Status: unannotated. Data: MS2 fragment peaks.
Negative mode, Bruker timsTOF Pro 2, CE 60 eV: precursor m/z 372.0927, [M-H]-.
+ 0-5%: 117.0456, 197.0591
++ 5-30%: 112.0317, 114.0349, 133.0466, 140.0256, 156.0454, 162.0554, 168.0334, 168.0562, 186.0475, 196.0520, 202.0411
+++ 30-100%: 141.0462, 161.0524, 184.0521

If [M-H]- is correct, the neutral compound is 372.0927 + 1.0073 = 373.1000 Da.
Formula: C19H17ClFN3O2, +1.7 ppm, RDBE 12 (one of 115 candidates at 10 ppm).
With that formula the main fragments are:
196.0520 C11H6N3O-, loss of C8H10ClFO
184.0521 C10H6N3O-, loss of C9H10ClFO
168.0562 C10H6N3-, loss of C9H10ClFO2
161.0524 C9H6FN2-, loss of C10H10ClNO2
156.0454 C10H6NO-, loss of C9H10ClFN2O
141.0462 C9H5N2-, loss of C10H11ClFNO2
114.0349 C8H4N-, loss of C11H12ClFN2O2
Matched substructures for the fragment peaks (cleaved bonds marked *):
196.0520 *CNC(=O)c1c[nH]nc1-c1ccccc1*
184.0521 *NC(=O)c1c[nH]nc1-c1ccccc1*
161.0524 *c1c[nH]nc1-c1ccccc1F
141.0462 *c1ccccc1-c1n[nH]cc1*
Answer: N-[2-(4-chlorophenyl)-3-hydroxypropyl]-3-(2-fluorophenyl)-1H-pyrazole-4-carboxamide; C19H17ClFN3O2; O=C(NCC(CO)c1ccc(Cl)cc1)c1c[nH]nc1-c1ccccc1F
